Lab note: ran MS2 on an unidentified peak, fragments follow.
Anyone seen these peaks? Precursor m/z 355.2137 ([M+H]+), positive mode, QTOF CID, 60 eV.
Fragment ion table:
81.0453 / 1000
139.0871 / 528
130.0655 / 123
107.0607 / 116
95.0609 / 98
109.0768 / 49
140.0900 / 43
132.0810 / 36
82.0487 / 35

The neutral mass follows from [M+H]+ as 355.2137 - 1.0073 = 354.2064 Da.
Entry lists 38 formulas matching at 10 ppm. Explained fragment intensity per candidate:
C17H27FN4O3 -0.8 ppm, 96%
C18H31N2O3P -2.3 ppm, 96%
C20H26N4O2 +2.4 ppm, 96%
C13H23FN10O +6.7 ppm, 96%
C17H30N4O2S -7.1 ppm, 96%
Tied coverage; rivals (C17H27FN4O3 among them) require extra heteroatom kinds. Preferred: C20H26N4O2, +2.4 ppm, RDBE 10.
Product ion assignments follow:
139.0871 C7H11N2O+, loss of C13H16N2O
132.0810 C9H10N+, loss of C11H17N3O2
130.0655 C9H8N+, loss of C11H19N3O2
109.0768 C6H9N2+, loss of C14H18N2O2
107.0607 C6H7N2+, loss of C14H20N2O2
95.0609 C5H7N2+, loss of C15H20N2O2
81.0453 C4H5N2+, loss of C16H22N2O2
Substructures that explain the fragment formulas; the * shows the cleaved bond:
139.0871 *Cc1cnn(CCOC)c1
132.0810 *C1Cc2ccccc2CN1*
130.0655 *C1Cc2ccccc2CN1*
109.0768 *CCn1cc(C*)cn1
Taken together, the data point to C1c2ccccc2CC(C(=O)NC2CC2)N1Cc1cnn(CCOC)c1 (C20H26N4O2).
